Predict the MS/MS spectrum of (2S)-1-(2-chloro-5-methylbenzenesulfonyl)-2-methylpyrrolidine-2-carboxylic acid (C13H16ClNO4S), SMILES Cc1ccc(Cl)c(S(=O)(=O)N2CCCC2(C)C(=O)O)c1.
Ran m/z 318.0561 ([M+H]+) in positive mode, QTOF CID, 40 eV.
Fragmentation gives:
intense (>30%) at m/z 125.016.
moderate (5-30%) at m/z 89.038 90.047 109.030 136.087 144.055 153.022 186.105.
faint (<5%) at m/z 107.051 108.057 150.104 188.979 272.054.
